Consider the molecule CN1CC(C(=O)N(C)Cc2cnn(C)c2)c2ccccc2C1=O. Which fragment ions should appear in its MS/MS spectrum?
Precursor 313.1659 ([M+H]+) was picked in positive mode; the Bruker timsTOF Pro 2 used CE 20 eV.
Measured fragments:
```
95.061|100 <C5H7N2+>
188.072|4 <C11H10NO2+>
211.096|2
229.099|11 <C13H13N2O2+>
270.123|67 <C15H16N3O2+>
```
CCS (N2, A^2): 244.9
